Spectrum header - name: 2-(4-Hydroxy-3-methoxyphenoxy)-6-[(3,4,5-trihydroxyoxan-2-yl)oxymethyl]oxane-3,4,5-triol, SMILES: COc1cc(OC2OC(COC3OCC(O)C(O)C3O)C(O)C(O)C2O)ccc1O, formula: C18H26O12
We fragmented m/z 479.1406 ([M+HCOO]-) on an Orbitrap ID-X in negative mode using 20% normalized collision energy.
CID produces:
> productMz 59.0137 | abundance 9
> productMz 71.0137 | abundance 13
> productMz 89.0243 | abundance 30
> productMz 125.0243 | abundance 15
> productMz 131.0349 | abundance 13
> productMz 149.0455 | abundance 27
> productMz 293.0863 | abundance 100
> productMz 433.1330 | abundance 27
